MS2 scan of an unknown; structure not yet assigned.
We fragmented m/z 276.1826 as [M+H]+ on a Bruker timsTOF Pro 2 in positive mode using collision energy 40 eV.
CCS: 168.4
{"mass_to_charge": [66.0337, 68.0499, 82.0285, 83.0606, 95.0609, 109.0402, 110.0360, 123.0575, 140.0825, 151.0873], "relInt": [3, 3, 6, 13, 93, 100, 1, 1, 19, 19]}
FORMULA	C14H21N5O
GROUPS	amide; pyrazole
SMILES	Cc1n[nH]cc1CN(C)C(=O)c1cnn(C(C)C)c1C
